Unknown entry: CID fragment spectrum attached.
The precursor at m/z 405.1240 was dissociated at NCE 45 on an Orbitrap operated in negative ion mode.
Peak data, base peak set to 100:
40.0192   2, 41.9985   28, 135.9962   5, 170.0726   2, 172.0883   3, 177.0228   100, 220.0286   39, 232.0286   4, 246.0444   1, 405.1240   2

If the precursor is [M-H]-, then M = 405.1240 + 1.0073 = 406.1313 Da.
formula_candidates=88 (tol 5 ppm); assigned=C21H19ClN6O; error=+1.0 ppm; rdbe=15
Subformula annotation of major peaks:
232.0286 C11H7ClN3O-, loss of C10H11N3
220.0286 C10H7ClN3O-, loss of C11H11N3
177.0228 C9H6ClN2-, loss of C12H12N4O
41.9985 CNO-, loss of C20H18ClN5; cyanate
The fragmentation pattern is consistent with O=C(c1cc(-c2ccc(Cl)cc2)n[nH]1)N1CCCC(c2nnc3ccccn23)C1, formula C21H19ClN6O.
Any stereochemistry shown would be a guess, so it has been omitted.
